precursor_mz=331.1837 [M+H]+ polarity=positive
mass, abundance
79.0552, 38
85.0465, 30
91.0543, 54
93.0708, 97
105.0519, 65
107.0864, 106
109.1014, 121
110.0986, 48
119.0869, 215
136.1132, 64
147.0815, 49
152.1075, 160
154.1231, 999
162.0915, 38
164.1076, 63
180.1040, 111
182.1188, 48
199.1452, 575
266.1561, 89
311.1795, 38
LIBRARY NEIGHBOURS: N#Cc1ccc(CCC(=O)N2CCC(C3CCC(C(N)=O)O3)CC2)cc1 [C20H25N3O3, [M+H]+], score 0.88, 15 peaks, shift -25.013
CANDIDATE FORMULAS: C16H24F2N2O3 (+2.8 ppm), C14H21F3N6 (-4.7 ppm), C16H24F6 (-5.4 ppm), C10H25F2N6O2P (+5.9 ppm); 38 CHNOPSFCl formulas within 10 ppm
FORMULA: C16H24F2N2O3
FRAGMENTS: 199.1452 C10H19N2O2+; 154.1231 C9H16NO+; 152.1075 C9H14NO+; 109.1014 C8H13+; 105.0519 C5H7F2+
GROUPS: amide; piperidine
SMILES: NC(=O)C1CCC(C2CCN(C(=O)CC3CC(F)(F)C3)CC2)O1
INSTRUMENT: Bruker timsTOF Pro 2
COLLISION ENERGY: 40 eV
